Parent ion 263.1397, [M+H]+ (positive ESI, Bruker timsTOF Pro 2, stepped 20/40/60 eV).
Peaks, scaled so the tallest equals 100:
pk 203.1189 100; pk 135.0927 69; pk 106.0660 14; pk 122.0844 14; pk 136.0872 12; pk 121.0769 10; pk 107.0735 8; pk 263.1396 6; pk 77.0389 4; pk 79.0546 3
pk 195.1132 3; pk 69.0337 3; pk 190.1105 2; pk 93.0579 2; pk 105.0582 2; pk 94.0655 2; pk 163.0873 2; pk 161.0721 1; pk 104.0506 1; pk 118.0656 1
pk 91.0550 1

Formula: C14H18N2O3
Smiles: COC(=O)CNc1cc(NC(=O)C2CC2)ccc1C
